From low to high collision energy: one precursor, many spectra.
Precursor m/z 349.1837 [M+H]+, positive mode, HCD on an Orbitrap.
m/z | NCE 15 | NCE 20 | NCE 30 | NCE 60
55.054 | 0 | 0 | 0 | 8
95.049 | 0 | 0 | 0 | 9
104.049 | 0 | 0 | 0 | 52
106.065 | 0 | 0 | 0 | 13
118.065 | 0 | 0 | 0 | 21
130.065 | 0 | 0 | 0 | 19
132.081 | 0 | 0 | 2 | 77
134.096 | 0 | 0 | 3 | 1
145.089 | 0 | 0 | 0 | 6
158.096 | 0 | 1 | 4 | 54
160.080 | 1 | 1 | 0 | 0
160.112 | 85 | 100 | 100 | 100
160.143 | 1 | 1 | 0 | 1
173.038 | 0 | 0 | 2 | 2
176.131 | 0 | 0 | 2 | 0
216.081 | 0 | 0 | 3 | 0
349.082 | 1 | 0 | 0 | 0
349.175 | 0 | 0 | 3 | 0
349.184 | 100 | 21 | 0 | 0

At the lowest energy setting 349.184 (C18H23F2N4O+) is the base peak; at the highest, 160.112 (C11H14N+) is.
Annotate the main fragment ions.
160.112 C11H14N+, 158.096 C11H12N+, 132.081 C9H10N+, 130.065 C9H8N+, 118.065 C8H8N+, 106.065 C7H8N+, 104.049 C7H6N+
Deduce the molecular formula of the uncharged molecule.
C18H22F2N4O
Assigned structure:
c1cccc(N2CCCC(N(C)C(=O)c3ccnn3CC(F)F)C2)c1
